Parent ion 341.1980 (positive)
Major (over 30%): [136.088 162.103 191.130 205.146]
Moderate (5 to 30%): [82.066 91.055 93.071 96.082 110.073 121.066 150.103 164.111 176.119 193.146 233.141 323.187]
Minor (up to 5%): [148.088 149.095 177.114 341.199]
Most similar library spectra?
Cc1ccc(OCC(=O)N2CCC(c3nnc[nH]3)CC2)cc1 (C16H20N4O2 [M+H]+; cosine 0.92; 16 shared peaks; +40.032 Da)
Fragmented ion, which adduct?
[M+H]+
Candidate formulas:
C19H24N4O2 (+2.3 ppm), C13H26F2N4O4 (-4.4 ppm), C16H28N4O2S (-7.6 ppm), C16H34ClO3P (-7.9 ppm), C16H25F5N2 (-9.0 ppm); 37 CHNOPSFCl formulas within 10 ppm
So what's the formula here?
C19H24N4O2
Annotated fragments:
233.141 C12H17N4O+; 205.146 C11H17N4+; 193.146 C10H17N4+; 191.130 C10H15N4+; 162.103 C9H12N3+; 136.088 C7H10N3+; 121.066 C8H9O+; 91.055 C7H7+
Compound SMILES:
Cc1cccc(OCC(=O)N2CCC(c3n[nH]c(C4CC4)n3)CC2)c1
MS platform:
Bruker timsTOF Pro 2
Which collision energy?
40 eV
CCS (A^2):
179.9
